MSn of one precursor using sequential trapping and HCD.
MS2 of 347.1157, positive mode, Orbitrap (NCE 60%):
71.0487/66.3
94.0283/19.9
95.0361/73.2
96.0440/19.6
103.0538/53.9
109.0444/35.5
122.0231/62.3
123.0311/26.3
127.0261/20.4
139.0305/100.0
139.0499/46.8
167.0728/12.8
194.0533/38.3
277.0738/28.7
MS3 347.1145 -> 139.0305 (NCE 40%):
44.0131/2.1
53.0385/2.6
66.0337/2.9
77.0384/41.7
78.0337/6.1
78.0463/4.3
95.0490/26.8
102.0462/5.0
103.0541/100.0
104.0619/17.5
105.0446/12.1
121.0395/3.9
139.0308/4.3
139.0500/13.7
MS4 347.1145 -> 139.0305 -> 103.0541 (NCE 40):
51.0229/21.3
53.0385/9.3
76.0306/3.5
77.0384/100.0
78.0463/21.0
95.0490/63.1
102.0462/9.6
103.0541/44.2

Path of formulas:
C18H20ClN2O3+ -(C10H12N2O3)-> C8H8Cl+ -(ClH)-> C8H7+
Note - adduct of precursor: [M+H]+. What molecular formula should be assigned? C18H19ClN2O3. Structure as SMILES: c1cc(CCNC(=O)c2ccnc(OC3CCOC3)c2)ccc1Cl. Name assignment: N-[2-(4-chlorophenyl)ethyl]-2-(oxolan-3-yloxy)pyridine-4-carboxamide.
